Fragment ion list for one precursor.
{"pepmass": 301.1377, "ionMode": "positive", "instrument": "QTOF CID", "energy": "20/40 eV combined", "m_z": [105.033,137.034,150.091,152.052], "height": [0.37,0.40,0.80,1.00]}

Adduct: [M+H-CH3OH]+
Formula: C18H24N2O2S
Name: [1-(2-cyclopropyl-1,3-thiazol-4-yl)ethyl][(4,5-dimethoxy-2-methylphenyl)methyl]amine
Smiles: COc1cc(C)c(CNC(C)c2csc(C3CC3)n2)cc1OC
